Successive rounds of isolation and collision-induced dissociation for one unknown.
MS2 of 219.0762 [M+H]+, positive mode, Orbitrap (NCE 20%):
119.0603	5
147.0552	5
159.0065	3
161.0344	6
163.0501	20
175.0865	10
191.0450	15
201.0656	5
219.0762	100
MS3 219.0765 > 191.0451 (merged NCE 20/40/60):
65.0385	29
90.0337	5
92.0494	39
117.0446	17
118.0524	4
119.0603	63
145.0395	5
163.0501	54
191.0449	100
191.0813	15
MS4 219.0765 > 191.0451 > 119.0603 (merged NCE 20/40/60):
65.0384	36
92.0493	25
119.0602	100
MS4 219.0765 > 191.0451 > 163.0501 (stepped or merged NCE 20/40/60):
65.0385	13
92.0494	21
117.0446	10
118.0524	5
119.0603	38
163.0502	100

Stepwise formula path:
C11H11N2O3+ -(C2H4)-> C9H7N2O3+ -(C2O3)-> C7H7N2+
C11H11N2O3+ -(C2H4)-> C9H7N2O3+ -(CO)-> C8H7N2O2+
{"formula": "C11H10N2O3", "smiles": "O=C(O)c1ccc2[nH]c(=O)n(C3CC3)c2c1"}
